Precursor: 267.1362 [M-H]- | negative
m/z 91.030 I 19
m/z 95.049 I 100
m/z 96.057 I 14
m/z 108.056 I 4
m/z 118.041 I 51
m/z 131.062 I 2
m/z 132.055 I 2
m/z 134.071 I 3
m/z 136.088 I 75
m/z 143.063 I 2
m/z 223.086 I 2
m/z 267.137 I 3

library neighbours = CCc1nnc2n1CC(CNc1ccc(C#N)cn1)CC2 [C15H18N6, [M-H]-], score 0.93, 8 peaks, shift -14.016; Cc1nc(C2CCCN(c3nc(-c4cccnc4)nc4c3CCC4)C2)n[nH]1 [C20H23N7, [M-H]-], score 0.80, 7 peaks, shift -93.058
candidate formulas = C14H16N6 (-0.6 ppm), C11H25O5P (-1.8 ppm), C13H21ClN4 (-7.5 ppm), C7H21N6O3P (+8.2 ppm); 17 CHNOPSFCl formulas within 10 ppm
formula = C14H16N6
fragments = 136.088 C7H10N3-, 118.041 C6H4N3-, 96.057 C4H6N3-, 95.049 C4H5N3-, 91.030 C5H3N2-
groups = nitrile, pyridine
name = 6-[({3-methyl-5H,6H,7H,8H-[1,2,4]triazolo[4,3-a]pyridin-6-yl}methyl)amino]pyridine-3-carbonitrile
smiles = Cc1nnc2n1CC(CNc1ccc(C#N)cn1)CC2
instrument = Bruker timsTOF Pro 2
collision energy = 40 eV
ccs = 168.2
